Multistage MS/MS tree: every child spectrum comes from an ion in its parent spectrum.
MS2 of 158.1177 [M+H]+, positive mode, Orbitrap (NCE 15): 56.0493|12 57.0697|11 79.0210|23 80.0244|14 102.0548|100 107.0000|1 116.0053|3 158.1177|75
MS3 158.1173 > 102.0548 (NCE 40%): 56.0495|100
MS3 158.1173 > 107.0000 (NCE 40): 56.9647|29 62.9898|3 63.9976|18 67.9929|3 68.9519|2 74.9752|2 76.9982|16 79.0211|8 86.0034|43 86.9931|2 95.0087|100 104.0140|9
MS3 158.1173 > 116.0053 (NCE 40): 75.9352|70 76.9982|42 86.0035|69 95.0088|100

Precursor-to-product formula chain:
C8H16NO2+ -(C4H8)-> C4H8NO2+
formula: C8H15NO2
smiles: CC(C)(C)N1CCC1C(=O)O
